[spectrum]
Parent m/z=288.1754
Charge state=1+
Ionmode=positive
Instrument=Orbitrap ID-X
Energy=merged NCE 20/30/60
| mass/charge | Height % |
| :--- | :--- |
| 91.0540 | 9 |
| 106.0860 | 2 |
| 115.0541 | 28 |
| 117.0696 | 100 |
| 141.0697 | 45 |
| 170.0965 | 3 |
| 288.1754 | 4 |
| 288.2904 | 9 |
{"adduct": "[M+H]+", "neutral_mass": "287.1674", "formula": "C21H21N", "fragments": "170.0965 C12H12N+, 141.0697 C11H9+, 117.0696 C9H9+, 115.0541 C9H7+, 91.0540 C7H7+", "diagnostic_ions": "91.0540 = benzyl/tropylium", "class": "Benzenoids / Naphthalenes", "smiles": "c1ccccc1C=CCN(C)Cc1cccc2ccccc12", "name": "Naftifine"}
